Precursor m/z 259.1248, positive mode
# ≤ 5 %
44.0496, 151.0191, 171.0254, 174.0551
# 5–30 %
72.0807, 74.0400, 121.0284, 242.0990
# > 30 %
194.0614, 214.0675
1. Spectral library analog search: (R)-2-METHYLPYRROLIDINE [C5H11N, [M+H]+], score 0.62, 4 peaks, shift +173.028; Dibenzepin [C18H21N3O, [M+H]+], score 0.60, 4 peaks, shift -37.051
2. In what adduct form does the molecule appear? [M+H]+
3. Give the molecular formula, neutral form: C12H16F2N2O2
4. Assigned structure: CCNCCNC(=O)c1ccccc1OC(F)F
5. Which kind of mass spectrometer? Orbitrap ID-X
6. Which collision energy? 30% (normalized)
